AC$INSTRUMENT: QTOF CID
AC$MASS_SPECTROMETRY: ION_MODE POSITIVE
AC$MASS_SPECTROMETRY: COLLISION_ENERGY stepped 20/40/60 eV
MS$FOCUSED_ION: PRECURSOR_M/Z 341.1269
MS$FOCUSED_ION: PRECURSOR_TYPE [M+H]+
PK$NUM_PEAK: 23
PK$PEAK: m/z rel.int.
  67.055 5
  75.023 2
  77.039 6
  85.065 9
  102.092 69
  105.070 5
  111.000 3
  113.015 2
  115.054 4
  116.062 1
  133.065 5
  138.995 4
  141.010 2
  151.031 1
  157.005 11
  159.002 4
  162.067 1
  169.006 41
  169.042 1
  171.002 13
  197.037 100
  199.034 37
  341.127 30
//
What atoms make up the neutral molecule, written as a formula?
C16H21ClN2O4
Inferred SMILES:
O=C(NCc1cc(Cl)c2c(c1)OCCCO2)NCC1CCOC1
